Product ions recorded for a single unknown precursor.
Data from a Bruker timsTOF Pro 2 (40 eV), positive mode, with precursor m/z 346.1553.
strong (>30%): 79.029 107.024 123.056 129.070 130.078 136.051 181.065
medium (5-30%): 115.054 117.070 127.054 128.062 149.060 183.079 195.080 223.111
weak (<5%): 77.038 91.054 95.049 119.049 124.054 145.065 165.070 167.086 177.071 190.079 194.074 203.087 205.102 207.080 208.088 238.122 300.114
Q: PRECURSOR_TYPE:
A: [M+H]+
Q: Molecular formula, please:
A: C21H19N3O2
Q: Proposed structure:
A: O=C(c1cnccn1)N1CCC(c2cccc(Oc3ccccc3)c2)C1
Q: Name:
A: 2-[3-(3-phenoxyphenyl)pyrrolidine-1-carbonyl]pyrazine
